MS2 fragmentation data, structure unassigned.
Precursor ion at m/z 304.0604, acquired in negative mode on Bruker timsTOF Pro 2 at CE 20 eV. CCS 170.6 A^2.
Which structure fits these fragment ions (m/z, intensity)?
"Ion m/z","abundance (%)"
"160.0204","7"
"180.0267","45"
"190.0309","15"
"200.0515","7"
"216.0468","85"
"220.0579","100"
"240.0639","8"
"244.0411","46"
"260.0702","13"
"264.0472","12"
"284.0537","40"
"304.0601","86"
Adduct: [M-H]-
Formula: C13H11F4NO3
Smiles: O=C(O)C1CC1C(=O)NC(c1ccc(F)cc1)C(F)(F)F
